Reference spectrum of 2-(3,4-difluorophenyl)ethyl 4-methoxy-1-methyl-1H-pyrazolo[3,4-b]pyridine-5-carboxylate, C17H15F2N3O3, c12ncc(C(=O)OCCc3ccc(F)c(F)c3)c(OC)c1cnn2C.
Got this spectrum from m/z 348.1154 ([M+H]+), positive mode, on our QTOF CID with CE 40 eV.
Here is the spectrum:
176.046/100, 208.073/93 "C9H10N3O3+", 132.056/13 "C7H6N3+", 148.051/5 "C7H6N3O+", 149.059/5 "C9H9O2+", 164.083/5, 162.067/4, 141.051/4 "C8H7F2+", 120.056/3 "C6H6N3+"
Ion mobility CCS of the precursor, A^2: 174.5
